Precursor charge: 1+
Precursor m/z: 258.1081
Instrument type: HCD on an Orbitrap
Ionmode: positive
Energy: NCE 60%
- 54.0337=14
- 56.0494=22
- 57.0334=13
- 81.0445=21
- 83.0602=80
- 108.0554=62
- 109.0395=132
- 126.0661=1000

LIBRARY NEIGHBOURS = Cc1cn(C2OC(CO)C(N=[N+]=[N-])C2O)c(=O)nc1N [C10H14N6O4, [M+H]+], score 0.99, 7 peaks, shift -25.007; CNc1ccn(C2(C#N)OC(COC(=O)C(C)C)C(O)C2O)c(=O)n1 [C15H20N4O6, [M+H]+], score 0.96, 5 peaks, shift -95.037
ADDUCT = [M+H]+
FORMULA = C10H15N3O5
PRECURSOR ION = C10H16N3O5+
NEUTRAL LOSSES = C5H8O4 (an anhydropentose) to 126.0661
CLASS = Nucleosides, nucleotides, and analogues / Pyrimidine nucleosides
GROUPS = alcohol; pyrimidine
SMILES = Cc1cn(C2OC(CO)C(O)C2O)c(=O)nc1N
NAME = 5-Methylcytidine
